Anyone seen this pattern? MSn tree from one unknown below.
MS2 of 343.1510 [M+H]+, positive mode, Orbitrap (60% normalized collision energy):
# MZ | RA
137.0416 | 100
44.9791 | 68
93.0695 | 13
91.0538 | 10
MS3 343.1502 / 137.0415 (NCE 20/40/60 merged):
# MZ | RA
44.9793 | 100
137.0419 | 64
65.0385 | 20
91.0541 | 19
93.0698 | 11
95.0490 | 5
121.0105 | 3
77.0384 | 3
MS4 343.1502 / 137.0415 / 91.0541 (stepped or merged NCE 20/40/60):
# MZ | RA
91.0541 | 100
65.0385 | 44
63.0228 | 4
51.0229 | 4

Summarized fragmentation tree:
C16H27N2O2S2+, minus C8H18N2O2S gives C8H9S+, minus CH2S gives C7H7+
Question: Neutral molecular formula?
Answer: C16H26N2O2S2
Question: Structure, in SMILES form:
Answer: CCS(=O)(=O)NCC1CCN(Cc2ccccc2SC)CC1
